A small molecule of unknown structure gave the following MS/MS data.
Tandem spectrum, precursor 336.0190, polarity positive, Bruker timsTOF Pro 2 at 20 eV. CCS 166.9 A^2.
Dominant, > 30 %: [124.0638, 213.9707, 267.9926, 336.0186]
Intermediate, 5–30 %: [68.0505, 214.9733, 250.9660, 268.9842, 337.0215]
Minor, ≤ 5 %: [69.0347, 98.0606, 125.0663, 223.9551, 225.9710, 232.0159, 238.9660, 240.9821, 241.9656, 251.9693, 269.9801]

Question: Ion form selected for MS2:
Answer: [M+H]+
Question: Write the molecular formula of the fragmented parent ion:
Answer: C12H10ClF3N3OS+
Question: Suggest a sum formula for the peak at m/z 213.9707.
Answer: C6H4ClF3NS+
Question: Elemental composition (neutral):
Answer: C12H9ClF3N3OS
Question: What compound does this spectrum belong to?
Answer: 3-chloro-2-{[(5-cyclopropyl-1,2,4-oxadiazol-3-yl)methyl]sulfanyl}-5-(trifluoromethyl)pyridine
Question: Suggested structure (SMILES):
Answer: FC(F)(F)c1cnc(SCc2noc(C3CC3)n2)c(Cl)c1
